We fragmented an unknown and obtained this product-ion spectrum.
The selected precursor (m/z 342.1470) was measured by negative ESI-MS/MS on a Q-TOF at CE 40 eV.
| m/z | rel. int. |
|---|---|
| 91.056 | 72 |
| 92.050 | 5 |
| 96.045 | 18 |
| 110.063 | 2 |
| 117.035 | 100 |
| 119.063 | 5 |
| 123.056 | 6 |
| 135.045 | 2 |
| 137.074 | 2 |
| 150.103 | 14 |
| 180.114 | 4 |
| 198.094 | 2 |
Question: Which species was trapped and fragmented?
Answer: [M-H]-
Question: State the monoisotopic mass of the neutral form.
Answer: 343.1532
Question: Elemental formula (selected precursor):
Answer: C18H20N3O4-
Question: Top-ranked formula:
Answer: C18H21N3O4
Question: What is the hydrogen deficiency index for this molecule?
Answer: 10
Question: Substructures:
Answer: carboxylic acid; amide; benzene ring; morpholine; pyrazole
Question: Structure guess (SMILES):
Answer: Cn1cc(C2(C)CN(C(=O)Cc3ccc(C(=O)O)cc3)CCO2)cn1
Question: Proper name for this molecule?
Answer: 4-{2-[2-methyl-2-(1-methyl-1H-pyrazol-4-yl)morpholin-4-yl]-2-oxoethyl}benzoic acid
